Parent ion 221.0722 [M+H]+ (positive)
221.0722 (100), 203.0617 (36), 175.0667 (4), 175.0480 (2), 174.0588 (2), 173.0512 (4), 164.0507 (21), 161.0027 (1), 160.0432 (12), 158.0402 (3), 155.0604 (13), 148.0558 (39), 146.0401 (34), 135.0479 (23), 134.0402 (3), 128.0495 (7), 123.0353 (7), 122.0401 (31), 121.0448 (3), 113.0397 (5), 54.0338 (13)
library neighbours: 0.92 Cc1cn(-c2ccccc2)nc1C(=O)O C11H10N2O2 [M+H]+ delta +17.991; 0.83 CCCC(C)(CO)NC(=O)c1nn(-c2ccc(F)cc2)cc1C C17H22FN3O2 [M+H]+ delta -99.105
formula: C11H9FN2O2
precursor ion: C11H10FN2O2+
fragments: 203.0617 C11H8FN2O+, 155.0604 C10H7N2+, 146.0401 C9H5FN+
smiles: c1cc(F)ccc1-n1cc(C)c(C(=O)O)n1
name: 1-(4-fluorophenyl)-4-methyl-1H-pyrazole-3-carboxylic acid
instrument: Orbitrap ID-X
collision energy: 45% (normalized)
